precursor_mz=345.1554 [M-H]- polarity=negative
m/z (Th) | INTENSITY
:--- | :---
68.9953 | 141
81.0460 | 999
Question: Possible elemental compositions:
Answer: C15H21F3N4O2 (+2.9 ppm), C17H28ClFN2S (-5.5 ppm), C10H22N10O2S (-6.1 ppm); 57 CHNOPSFCl formulas within 10 ppm
Question: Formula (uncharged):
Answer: C15H21F3N4O2
Question: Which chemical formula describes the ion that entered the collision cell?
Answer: C15H20F3N4O2-
Question: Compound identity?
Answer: 1-ethyl-3-methyl-N-{[1-(2,2,2-trifluoroacetyl)piperidin-4-yl]methyl}-1H-pyrazole-5-carboxamide
Question: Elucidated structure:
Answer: CCn1nc(C)cc1C(=O)NCC1CCN(C(=O)C(F)(F)F)CC1
Question: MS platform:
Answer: Bruker timsTOF Pro 2
Question: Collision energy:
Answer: 60 eV
Question: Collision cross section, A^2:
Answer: 182.5
